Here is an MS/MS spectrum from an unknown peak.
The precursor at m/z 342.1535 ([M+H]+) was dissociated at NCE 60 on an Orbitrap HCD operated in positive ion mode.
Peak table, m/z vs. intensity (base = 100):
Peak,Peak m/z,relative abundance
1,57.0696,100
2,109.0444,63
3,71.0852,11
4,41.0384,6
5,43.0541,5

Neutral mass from [M+H]+: 342.1535 - 1.0073 = 341.1462 Da.
Exam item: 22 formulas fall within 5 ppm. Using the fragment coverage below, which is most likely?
C15H18F3N5O -0.4 ppm, 100%
C17H24FNO3S +0.4 ppm, 100%
C17H22ClF2N3 -2.4 ppm, 100%
C18H17F2N5 +3.0 ppm, 100%
C17H24FNO3S and C18H17F2N5 tie on the fragments. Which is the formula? C17H24FNO3S (+0.4 ppm, RDBE 6).
Main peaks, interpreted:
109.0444 C7H6F+, loss of C10H19NO3S; fluorobenzyl
71.0852 C5H11+, loss of C12H14FNO3S
57.0696 C4H9+, loss of C13H16FNO3S; butyl cation
43.0541 C3H7+, loss of C14H18FNO3S
41.0384 C3H5+, loss of C14H20FNO3S
The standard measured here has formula C17H24FNO3S and structure CC(C)(C)CC(=O)N(Cc1ccccc1F)C1CCS(=O)(=O)C1.
